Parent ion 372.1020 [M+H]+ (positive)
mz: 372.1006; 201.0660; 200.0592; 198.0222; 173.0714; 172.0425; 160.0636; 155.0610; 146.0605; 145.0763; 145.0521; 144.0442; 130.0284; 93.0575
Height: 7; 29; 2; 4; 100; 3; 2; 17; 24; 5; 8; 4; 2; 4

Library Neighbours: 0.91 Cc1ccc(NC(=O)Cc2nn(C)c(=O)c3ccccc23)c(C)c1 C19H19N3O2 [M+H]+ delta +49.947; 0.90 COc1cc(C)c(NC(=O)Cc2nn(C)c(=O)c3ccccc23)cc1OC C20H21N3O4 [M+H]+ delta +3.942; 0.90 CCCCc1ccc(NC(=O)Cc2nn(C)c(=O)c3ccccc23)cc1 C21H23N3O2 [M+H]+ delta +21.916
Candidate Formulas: C18H17N3O4S (+2.0 ppm), C8H21ClF2N5O5P (+2.8 ppm), C12H19F2N3O6S (-4.1 ppm), C12H17ClF3N5O3 (-6.7 ppm); 123 CHNOPSFCl formulas within 10 ppm
Formula: C18H17N3O4S
Smiles: Cn1nc(CC(=O)Nc2ccc(S(C)(=O)=O)cc2)c2ccccc2c1=O
Instrument: Bruker timsTOF Pro 2
Collision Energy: 40 eV
Ccs: 169.6
